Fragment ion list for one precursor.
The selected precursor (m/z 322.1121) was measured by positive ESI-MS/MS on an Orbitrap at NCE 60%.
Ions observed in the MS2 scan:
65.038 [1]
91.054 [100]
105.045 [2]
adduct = [M+H]+
neutral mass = 321.1048
diagnostic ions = 91.054 = benzyl/tropylium
formula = C17H15N5S
rdbe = 13
smiles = CCC(c1ccccc1)c1nn2c(-c3ccccn3)nnc2s1
